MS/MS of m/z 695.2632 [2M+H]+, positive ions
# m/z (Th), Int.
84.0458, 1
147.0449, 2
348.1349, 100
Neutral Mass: 347.1270
Formula: C20H17N3O3
Fragments: 348.1349 C20H18N3O3+
Smiles: Cc1cc(=O)[nH]c(-c2cccc(NC(=O)c3ccc4c(c3)COC4)c2)n1
Instrument: Bruker timsTOF Pro 2
Collision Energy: stepped 20/40/60 eV
Ccs: 265.0
